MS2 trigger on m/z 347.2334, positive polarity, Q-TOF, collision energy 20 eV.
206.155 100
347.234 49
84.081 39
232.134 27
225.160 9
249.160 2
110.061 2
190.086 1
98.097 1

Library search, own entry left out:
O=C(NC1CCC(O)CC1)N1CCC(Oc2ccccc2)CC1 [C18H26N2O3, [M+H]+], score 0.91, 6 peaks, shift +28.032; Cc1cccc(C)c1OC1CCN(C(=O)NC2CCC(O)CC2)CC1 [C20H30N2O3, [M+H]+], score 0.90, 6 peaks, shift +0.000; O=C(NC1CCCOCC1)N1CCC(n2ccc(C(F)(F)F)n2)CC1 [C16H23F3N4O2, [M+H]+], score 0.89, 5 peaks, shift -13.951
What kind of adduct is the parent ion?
[M+H]+
Formula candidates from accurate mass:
C13H30N8OS (-0.6 ppm), C20H30N2O3 (+1.4 ppm), C13H27FN8O2 (+5.8 ppm); 19 CHNOPSFCl formulas within 10 ppm
What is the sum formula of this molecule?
C20H30N2O3
Class-specific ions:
84.081 = tetrahydropyridinium (piperidine type)
Deduced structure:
O=C(NC1CCC(O)CC1)N1CCC(Oc2cc(C)ccc2C)CC1
Exam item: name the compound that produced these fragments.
4-(2,5-dimethylphenoxy)-N-(4-hydroxycyclohexyl)piperidine-1-carboxamide
